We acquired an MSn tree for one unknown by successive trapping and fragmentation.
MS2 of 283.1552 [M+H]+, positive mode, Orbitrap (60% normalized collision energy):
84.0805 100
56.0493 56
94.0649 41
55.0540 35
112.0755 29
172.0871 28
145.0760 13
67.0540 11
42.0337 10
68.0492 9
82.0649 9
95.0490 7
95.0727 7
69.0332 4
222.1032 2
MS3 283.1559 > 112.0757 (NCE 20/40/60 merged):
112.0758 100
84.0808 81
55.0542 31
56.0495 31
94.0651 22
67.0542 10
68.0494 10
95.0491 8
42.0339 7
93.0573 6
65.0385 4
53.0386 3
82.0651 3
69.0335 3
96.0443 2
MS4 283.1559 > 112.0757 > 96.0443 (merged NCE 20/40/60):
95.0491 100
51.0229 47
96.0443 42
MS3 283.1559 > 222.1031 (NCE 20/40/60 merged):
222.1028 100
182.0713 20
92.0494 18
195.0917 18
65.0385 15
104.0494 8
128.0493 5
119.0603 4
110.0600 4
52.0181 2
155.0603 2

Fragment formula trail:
C16H19N4O+ -(C10H9N3)-> C6H10NO+ -(CH4)-> C5H6NO+
C16H19N4O+ -(C2H7NO)-> C14H12N3+
{"formula": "C16H18N4O", "smiles": "O=C(Nc1cnc(-c2ccccc2)nc1)C1CCNCC1", "name": "N-(2-phenylpyrimidin-5-yl)piperidine-4-carboxamide"}
